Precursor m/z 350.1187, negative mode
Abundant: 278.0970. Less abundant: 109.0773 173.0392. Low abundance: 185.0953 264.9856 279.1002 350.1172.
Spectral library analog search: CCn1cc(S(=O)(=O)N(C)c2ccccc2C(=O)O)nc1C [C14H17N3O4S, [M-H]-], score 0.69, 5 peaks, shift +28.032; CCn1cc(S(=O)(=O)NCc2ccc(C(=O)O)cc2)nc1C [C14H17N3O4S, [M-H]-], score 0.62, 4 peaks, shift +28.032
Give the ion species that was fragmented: [M-H]-
Formula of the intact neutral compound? C16H21N3O4S
What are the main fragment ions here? 278.0970 C13H16N3O2S-, 173.0392 C6H9N2O2S-, 109.0773 C6H9N2-
Structure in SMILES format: CCn1cc(S(=O)(=O)N(CCC(=O)O)c2ccccc2C)nc1C
State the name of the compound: 3-[N-(2-methylphenyl)-1-ethyl-2-methyl-1H-imidazole-4-sulfonamido]propanoic acid
Instrument: Bruker timsTOF Pro 2
CE: 20/40/60 eV combined
Collision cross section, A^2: 178.2
